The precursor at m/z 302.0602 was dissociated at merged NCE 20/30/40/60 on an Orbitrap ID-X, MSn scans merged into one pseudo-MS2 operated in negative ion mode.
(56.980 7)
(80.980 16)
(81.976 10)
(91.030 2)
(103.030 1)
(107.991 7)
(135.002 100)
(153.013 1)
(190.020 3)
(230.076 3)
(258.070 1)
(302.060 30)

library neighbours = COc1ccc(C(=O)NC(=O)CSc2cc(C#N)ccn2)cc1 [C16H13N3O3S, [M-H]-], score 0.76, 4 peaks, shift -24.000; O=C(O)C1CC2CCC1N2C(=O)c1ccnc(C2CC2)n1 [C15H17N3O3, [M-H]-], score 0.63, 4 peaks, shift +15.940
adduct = [M-H]-
candidate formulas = C14H13N3O3S (-0.9 ppm), C9H20Cl2N3O2P (+1.5 ppm), C9H14ClN7OS (+1.9 ppm), C8H16Cl2FN5O2 (+3.2 ppm), C14H16ClF2NS (+4.9 ppm); 29 CHNOPSFCl formulas within 5 ppm
formula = C14H13N3O3S
fragments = 190.020 C9H6N2OS-; 135.002 C6H3N2S-
smiles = O=C(O)C1CC2CCC1N2C(=O)c1ncnc2ccsc12
